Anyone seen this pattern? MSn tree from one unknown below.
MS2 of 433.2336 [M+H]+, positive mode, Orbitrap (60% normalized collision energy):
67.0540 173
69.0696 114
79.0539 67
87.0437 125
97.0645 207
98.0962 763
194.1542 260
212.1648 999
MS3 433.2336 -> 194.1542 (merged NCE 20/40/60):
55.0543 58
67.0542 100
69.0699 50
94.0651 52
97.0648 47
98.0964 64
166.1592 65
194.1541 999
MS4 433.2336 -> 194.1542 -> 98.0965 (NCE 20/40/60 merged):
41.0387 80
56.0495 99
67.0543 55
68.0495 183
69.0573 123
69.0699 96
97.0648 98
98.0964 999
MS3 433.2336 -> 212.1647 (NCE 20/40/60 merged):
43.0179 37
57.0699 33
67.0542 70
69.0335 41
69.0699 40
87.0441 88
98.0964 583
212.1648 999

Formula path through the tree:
C23H33N2O6+ -(C11H13NO5)-> C12H20NO+ -(C6H8O)-> C6H12N+
C23H33N2O6+ -(C11H11NO4)-> C12H22NO2+
Give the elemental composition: C23H32N2O6. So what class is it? Organoheterocyclic compounds / Benzisoxazoles. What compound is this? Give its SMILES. OC1(CN2CCC(COc3noc4cccc(OC5CCOC5)c34)CC2)CCOCC1.
